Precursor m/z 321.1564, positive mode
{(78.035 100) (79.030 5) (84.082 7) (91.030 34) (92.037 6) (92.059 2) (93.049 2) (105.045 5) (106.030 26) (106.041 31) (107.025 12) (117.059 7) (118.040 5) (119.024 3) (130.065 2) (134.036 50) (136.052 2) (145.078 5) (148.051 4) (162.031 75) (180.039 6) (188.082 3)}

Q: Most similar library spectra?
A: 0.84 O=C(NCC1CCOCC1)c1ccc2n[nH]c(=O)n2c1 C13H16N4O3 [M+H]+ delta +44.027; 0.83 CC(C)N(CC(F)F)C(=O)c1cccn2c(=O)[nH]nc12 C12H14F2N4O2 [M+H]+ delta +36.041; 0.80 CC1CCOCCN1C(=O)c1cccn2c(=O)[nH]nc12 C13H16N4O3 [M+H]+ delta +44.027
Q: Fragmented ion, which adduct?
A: [M+H]+
Q: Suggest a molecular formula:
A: C15H20N4O4
Q: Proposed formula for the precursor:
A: C15H21N4O4+
Q: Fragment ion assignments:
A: 162.031 C7H4N3O2+, 134.036 C6H4N3O+, 106.041 C5H4N3+, 84.082 C5H10N+, 78.035 C5H4N+
Q: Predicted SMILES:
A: COCC1CN(C(=O)c2cccn3c(=O)[nH]nc23)CC(C)(C)O1
Q: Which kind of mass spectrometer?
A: Bruker timsTOF Pro 2
Q: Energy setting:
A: 60 eV
Q: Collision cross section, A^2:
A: 175.3
